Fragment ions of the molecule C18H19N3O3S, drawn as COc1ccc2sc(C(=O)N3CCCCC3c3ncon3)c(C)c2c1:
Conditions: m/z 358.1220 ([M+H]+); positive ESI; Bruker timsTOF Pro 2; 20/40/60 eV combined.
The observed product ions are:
134.0191	19	C8H6S+
162.0137	10
177.0373	17	C10H9OS+
205.0327	100	C11H9O2S+
Collision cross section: 182.7
